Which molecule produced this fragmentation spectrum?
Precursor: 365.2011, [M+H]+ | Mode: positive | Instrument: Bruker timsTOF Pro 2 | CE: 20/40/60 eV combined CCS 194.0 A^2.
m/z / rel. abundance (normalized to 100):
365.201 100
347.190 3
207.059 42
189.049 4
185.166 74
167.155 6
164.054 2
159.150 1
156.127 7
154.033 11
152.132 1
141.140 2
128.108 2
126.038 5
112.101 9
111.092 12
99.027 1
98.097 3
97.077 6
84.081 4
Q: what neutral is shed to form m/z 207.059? C8H18N2O
Molecular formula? C18H28N4O2S
Unsaturation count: 7
functional_groups: alcohol, tertiary amine, piperazine, thiophene, pyrimidine
Assigned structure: Cc1sc2nc(C(C)N3CCN(CC(C)(C)O)CC3)[nH]c(=O)c2c1C
